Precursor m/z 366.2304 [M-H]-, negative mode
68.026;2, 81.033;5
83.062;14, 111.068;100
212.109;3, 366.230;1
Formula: C21H29N5O
Smiles: CC(C)n1cnnc1CN(C)C(=O)NC1C2CCC1Cc1ccccc1C2
Instrument: Bruker timsTOF Pro 2
Collision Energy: 40 eV
Ccs: 192.4
